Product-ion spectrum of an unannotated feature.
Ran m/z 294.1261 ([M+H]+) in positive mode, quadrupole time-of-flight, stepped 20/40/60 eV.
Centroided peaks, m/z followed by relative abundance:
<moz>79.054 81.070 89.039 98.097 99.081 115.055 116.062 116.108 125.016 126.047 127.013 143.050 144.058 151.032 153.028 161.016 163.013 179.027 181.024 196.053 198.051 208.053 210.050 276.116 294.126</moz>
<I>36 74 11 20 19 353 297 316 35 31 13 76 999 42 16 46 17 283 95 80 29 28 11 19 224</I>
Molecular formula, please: C16H20ClNO2
2D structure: c1(Cl)ccc(C2CC2C(=O)NCCC2CCCO2)cc1
